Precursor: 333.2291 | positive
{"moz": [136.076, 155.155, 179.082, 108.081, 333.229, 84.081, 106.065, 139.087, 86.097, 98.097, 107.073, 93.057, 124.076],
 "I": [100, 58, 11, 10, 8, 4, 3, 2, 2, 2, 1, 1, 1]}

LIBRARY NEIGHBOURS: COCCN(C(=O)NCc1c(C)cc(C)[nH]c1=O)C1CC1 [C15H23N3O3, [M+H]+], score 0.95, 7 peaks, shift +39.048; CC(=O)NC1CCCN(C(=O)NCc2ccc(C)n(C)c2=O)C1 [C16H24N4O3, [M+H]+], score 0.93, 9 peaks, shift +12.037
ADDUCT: [M+H]+
FORMULA: C18H28N4O2
SMILES: C1(C)CN(C(=O)NCc2ccc(C)n(C)c2=O)CCN(C2CC2)C1
INSTRUMENT: Bruker timsTOF Pro 2
COLLISION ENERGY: 20/40/60 eV combined
CCS: 177.7
